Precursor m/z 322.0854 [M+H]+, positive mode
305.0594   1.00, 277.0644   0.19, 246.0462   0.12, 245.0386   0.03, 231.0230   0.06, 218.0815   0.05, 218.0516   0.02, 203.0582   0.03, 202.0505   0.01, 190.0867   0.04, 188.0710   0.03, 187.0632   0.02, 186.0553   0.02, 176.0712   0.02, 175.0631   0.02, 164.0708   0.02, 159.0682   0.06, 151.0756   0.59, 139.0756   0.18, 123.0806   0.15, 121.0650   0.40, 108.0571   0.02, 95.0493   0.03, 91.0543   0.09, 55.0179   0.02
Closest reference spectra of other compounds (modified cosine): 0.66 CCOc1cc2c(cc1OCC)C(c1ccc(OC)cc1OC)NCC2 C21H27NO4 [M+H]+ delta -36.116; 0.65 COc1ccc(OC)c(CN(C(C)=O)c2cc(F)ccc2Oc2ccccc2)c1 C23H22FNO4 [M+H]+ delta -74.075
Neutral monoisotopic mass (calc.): 321.0783
Formula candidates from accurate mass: C14H15N3O4S (-0.6 ppm), C13H13FN5O2P (-3.0 ppm), C9H18F3N3O2S2 (-3.5 ppm), C8H21Cl2N5O2S (-3.7 ppm), C15H16NO5P (+4.7 ppm); 38 CHNOPSFCl formulas within 5 ppm
Predicted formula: C14H15N3O4S
What's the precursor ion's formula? C14H16N3O4S+
Write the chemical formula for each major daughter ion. 305.0594 C14H13N2O4S+, 277.0644 C13H13N2O3S+, 246.0462 C12H10N2O2S+, 139.0756 C8H11O2+, 121.0650 C8H9O+
Compound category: Organoheterocyclic compounds > Diazines > Pyrimidines and pyrimidine derivatives
Proposed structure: COc1ccc(OC)c(-c2cc(=O)[nH]c(=S)n2CC(N)=O)c1
Which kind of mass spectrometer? Orbitrap ID-X
CE: stepped or merged NCE 15/20/60
